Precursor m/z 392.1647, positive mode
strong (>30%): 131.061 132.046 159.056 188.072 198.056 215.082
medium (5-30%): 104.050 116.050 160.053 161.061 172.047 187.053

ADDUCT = [M+H]+
FORMULA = C19H25N3O4S
PRECURSOR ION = C19H26N3O4S+
FRAGMENTS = 215.082 C12H11N2O2+; 198.056 C12H8NO2+; 159.056 C9H7N2O+; 132.046 C5H10NOS+; 131.061 C8H7N2+
SMILES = C1CN(Cc2c[nH]nc2-c2ccc3c(c2)OCCO3)CCC1S(=O)(=O)CC
INSTRUMENT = Bruker timsTOF Pro 2
COLLISION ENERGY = 60 eV
CCS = 190.6
